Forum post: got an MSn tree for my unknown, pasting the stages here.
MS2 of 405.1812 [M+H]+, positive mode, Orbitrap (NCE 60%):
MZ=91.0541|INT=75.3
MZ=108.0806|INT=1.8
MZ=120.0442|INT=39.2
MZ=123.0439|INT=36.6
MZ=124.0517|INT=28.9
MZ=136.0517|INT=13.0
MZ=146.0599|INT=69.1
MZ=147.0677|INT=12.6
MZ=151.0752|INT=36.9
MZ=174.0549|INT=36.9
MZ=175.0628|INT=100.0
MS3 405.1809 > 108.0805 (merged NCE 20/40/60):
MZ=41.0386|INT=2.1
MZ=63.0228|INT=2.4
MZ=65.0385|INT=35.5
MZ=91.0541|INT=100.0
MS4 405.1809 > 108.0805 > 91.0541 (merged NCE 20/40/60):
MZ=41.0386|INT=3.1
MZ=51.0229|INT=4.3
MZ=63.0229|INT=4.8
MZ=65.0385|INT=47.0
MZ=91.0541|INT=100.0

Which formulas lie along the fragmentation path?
C24H25N2O4+ -(C17H15NO4)-> C7H10N+ -(H3N)-> C7H7+
{"formula": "C24H24N2O4", "smiles": "COc1ccc(OC(C)C(=O)Nc2ccccc2C(=O)NCc2ccccc2)cc1"}
